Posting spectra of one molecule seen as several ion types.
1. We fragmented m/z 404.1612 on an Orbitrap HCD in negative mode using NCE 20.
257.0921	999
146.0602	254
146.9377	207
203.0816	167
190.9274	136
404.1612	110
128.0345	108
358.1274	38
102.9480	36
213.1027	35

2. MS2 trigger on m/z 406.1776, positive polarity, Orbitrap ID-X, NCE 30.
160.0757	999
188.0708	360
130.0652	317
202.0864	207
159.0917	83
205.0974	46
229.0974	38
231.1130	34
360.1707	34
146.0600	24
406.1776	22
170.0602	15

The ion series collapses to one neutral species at 405.1685 from 404.1612 as [M-H]-; 405.1703 from 406.1776 as [M+H]+.
Q: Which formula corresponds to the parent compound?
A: C23H23N3O4
Q: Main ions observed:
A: from the [M+H]+ precursor, 202.0864 C12H12NO2+; 188.0708 C11H10NO2+; 160.0757 C10H10NO+; 159.0917 C10H11N2+; 130.0652 C9H8N+
Q: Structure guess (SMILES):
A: c1ccc2[nH]cc(CC(NC(=O)CCn3ccc4cc(OC)ccc43)C(=O)O)c2c1
